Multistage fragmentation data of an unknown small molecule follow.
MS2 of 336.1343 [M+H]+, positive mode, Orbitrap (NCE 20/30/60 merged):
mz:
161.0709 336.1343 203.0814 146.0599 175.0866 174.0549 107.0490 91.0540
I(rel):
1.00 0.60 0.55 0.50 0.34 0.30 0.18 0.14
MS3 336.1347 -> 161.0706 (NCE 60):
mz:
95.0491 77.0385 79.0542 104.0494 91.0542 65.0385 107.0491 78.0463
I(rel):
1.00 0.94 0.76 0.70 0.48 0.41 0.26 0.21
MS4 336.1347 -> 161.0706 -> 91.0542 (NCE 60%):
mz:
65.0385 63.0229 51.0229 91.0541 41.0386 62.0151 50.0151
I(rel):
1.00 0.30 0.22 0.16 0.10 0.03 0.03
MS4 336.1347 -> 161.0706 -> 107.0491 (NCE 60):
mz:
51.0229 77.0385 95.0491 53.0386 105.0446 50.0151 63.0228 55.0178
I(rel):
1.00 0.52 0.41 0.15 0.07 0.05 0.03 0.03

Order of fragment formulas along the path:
C19H18N3O3+ -(C10H9NO2)-> C9H9N2O+ -(C2H2N2O)-> C7H7+
C19H18N3O3+ -(C10H9NO2)-> C9H9N2O+ -(C2H2N2)-> C7H7O+
Give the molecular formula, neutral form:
C19H17N3O3
Which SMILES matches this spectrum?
o1c(NCc2cc(-c3ccccc3OC)no2)nc2cc(C)ccc12
